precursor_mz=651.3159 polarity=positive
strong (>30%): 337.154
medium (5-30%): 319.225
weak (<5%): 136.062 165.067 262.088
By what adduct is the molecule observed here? [2M+Na]+
Determine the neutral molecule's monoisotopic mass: 314.1630
From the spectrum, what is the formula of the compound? C18H22N2O3
SMILES: CC(C)(CNC(=O)Cc1coc2cc3c(cc12)CCC3)C(N)=O
MS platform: Bruker timsTOF Pro 2
Energy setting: 60 eV
CCS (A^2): 253.9
